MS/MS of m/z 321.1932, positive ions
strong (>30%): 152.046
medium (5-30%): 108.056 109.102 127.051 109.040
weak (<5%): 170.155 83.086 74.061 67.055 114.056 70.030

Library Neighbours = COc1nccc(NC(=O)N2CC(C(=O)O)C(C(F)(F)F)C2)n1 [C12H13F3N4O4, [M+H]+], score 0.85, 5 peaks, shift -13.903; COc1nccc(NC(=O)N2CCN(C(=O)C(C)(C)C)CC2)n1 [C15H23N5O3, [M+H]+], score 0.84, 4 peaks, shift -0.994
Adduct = [M+H]+
Neutral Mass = 320.1848
Formula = C16H24N4O3
Precursor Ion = C16H25N4O3+
Fragments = 170.155 C10H20NO+, 152.046 C6H6N3O2+, 127.051 C5H7N2O2+, 109.102 C8H13+, 109.040 C5H5N2O+, 108.056 C5H6N3+, 83.086 C6H11+, 74.061 C3H8NO+
Groups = methoxy, urea, morpholine, pyrimidine
Name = 2-cyclohexyl-N-(2-methoxypyrimidin-4-yl)morpholine-4-carboxamide
Smiles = COc1nccc(NC(=O)N2CCOC(C3CCCCC3)C2)n1
Instrument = Bruker timsTOF Pro 2
Collision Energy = 40 eV
